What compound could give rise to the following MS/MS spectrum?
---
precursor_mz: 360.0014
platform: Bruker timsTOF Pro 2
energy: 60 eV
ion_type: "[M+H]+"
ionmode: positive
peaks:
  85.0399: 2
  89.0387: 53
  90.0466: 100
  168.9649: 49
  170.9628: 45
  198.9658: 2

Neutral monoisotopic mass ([M+H]+): 360.0014 - 1.0073 = 358.9941 Da
Elemental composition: C12H14BrN3O3S, +0.6 ppm, RDBE 7.
Candidate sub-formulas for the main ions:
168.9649 C7H6Br+, loss of C5H9N3O3S
90.0466 C7H6+, loss of C5H9BrN3O3S
89.0387 C7H5+, loss of C5H10BrN3O3S
These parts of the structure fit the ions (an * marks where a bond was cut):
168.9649 *c1ccc(Br)c(C)c1
90.0466 *c1ccc(*)c(C)c1
89.0387 *c1ccc(*)c(C)c1
The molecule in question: 4-bromo-3-methyl-N-[1-(3-methyl-1,2,4-oxadiazol-5-yl)ethyl]benzene-1-sulfonamide (C12H14BrN3O3S), SMILES Cc1noc(C(C)NS(=O)(=O)c2ccc(Br)c(C)c2)n1.
Positional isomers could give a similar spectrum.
